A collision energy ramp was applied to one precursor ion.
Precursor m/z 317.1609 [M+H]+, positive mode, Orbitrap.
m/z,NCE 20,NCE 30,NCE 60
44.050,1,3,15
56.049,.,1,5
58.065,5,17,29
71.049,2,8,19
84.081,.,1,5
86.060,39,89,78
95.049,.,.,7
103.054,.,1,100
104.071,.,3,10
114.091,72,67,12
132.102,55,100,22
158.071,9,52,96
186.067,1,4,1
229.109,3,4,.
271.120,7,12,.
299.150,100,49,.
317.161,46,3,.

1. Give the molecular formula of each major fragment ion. 299.150 C16H19N4O2+; 271.120 C14H15N4O2+; 158.071 C9H8N3+; 132.102 C6H14NO2+; 114.091 C6H12NO+; 104.071 C4H10NO2+; 86.060 C4H8NO+; 71.049 C4H7O+
2. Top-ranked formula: C16H20N4O3
3. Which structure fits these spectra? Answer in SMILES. C1COCC(CCO)N1C(=O)Cc1cnn(-c2ccccc2)n1
